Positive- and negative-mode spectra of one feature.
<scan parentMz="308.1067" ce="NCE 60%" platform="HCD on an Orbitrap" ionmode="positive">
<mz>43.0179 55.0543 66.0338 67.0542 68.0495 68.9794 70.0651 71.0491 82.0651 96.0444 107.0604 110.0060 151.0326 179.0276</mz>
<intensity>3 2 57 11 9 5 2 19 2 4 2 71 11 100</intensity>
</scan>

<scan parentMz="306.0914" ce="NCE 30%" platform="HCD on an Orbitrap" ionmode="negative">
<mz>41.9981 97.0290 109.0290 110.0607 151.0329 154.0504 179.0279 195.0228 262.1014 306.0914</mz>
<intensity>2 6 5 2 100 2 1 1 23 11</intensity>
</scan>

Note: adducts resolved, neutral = 307.0994 from 308.1067 as [M+H]+, 307.0987 from 306.0914 as [M-H]-.
FORMULA	C14H17N3O3S
FRAGMENTS	from the [M-H]- precursor, 262.1014 C13H16N3OS-; 151.0329 C7H7N2S-; 109.0290 C6H5O2-; 97.0290 C5H5O2-
SMILES	Cc1nn(C)c2sc(C(=O)N3CCC(CC(=O)O)C3)cc12
